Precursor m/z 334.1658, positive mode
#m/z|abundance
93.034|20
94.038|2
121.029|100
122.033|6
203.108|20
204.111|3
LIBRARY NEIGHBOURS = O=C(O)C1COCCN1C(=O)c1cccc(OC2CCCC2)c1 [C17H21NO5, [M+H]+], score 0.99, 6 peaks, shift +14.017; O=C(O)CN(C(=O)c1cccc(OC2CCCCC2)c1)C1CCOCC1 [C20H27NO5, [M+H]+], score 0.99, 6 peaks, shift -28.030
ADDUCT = [M+H]+
CANDIDATE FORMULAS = C14H19F4N5 (+2.6 ppm), C18H23NO5 (+2.7 ppm), C9H22F3N7OS (+8.0 ppm); 33 CHNOPSFCl formulas within 10 ppm
FORMULA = C18H23NO5
PRECURSOR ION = C18H24NO5+
NAME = 4-[3-(cyclohexyloxy)benzoyl]morpholine-3-carboxylic acid
SMILES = O=C(O)C1COCCN1C(=O)c1cccc(OC2CCCCC2)c1
INSTRUMENT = Bruker timsTOF Pro 2
COLLISION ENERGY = 40 eV
CCS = 185.6
